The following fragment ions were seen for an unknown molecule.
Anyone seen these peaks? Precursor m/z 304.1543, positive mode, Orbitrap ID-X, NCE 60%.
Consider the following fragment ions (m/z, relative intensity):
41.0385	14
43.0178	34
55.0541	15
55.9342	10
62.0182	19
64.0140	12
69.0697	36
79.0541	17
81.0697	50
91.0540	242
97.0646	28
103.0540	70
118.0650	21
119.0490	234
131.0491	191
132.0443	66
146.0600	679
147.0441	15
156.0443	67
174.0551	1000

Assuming [M+H]+, subtracting the adduct gives 304.1543 - 1.0073 = 303.1470 Da for the neutral.
Accurate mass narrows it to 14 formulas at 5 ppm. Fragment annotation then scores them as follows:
C17H21NO4 -0.1 ppm, 99%
C8H23FN5O4P -0.5 ppm, 73%
C9H23ClFN5O3 -1.1 ppm, 38%
Of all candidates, C17H21NO4 explains the product ions best (-0.1 ppm, RDBE 8).
Taking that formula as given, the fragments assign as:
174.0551 C10H8NO2+, loss of C7H14O2
156.0443 C10H6NO+, loss of C7H16O3
146.0600 C9H8NO+, loss of C8H14O3
132.0443 C8H6NO+, loss of C9H16O3
131.0491 C9H7O+, loss of C8H15NO3
119.0490 C8H7O+, loss of C9H15NO3
103.0540 C8H7+, loss of C9H15NO4
91.0540 C7H7+, loss of C10H15NO4
81.0697 C6H9+, loss of C11H13NO4
Possible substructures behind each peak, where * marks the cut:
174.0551 *Cc1c(C(=O)N*)oc2ccccc12
131.0491 *Cc1c(*)oc2ccccc12
119.0490 *c1oc2ccccc2c1*
Pretty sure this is COCc1c(C(=O)NC2(C)CCOCC2)oc2ccccc12 - formula checks out as C17H21NO4.
